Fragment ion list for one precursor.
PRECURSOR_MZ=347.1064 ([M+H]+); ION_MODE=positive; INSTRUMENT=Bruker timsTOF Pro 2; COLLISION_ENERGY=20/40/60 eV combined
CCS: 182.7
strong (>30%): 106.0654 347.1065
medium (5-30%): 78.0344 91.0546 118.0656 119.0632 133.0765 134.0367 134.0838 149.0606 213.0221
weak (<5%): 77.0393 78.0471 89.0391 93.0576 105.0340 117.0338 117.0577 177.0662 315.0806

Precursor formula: C17H19N2O4S+. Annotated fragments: 149.0606 C9H9O2+; 134.0838 C8H10N2+; 134.0367 C8H6O2+; 118.0656 C8H8N+; 106.0654 C7H8N+. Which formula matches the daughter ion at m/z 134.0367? C8H6O2+. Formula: C17H18N2O4S. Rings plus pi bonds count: 10. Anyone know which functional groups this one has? ester, methoxy, sulfonamide, benzene ring, pyridine. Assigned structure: COC(=O)c1cc(S(=O)(=O)N2CC(c3ccccn3)C2)ccc1C.
